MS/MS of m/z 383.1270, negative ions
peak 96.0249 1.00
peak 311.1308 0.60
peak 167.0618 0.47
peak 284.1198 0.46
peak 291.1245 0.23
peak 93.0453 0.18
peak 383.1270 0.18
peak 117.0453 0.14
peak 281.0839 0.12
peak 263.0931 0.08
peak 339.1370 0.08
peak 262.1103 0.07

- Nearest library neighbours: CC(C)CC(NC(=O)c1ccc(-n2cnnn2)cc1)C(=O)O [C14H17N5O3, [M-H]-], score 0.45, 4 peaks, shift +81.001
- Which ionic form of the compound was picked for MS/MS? [M-H]-
- Assigned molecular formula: C18H17FN6O3
- What's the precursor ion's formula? C18H16FN6O3-
- Major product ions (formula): 339.1370 C17H16FN6O-; 117.0453 C7H5N2-; 96.0249 C5H3FN-
- What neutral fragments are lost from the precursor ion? CO2 (carbon dioxide) to 339.1370
- What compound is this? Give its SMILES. O=C(c1cncc(F)c1)N(CC)CCc1cn(-c2cncc(C(=O)O)c2)nn1
- MS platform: Orbitrap ID-X
- Energy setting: merged NCE 20/30/60
